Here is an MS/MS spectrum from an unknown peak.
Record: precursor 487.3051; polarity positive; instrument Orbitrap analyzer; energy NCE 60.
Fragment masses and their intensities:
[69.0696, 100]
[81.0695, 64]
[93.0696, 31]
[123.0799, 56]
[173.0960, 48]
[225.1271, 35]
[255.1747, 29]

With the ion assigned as [M+H-2H2O]+, the free molecule has mass 487.3051 + 35.0139 = 522.3190.
Entry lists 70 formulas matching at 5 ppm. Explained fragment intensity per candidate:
C23H39FN10O3 -0.2 ppm, 100%
C29H46O8 -0.6 ppm, 100%
C24H43N8O3P -1.2 ppm, 100%
C30H47FO4S +2.0 ppm, 100%
C30H50O3S2 -2.3 ppm, 100%
Rather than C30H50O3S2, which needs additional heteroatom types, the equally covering C29H46O8 is selected (-0.6 ppm, RDBE 7).
Fragment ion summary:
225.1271 C16H17O+, loss of C13H26O5
173.0960 C12H13O+, loss of C17H30O5
123.0799 C8H11O+, loss of C21H32O5
81.0695 C6H9+, loss of C23H34O6
69.0696 C5H9+, loss of C24H34O6; prenyl cation
Explained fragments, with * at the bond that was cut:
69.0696 *CCC(*)(C)C
The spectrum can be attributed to 3-O-Acetyl-20-hydroxyecdysone, C29H46O8, CC(=O)OC1CC2C(=O)C=C3C(CCC4(C)C(C(C)(O)C(O)CCC(C)(C)O)CCC34O)C2(C)CC1O.
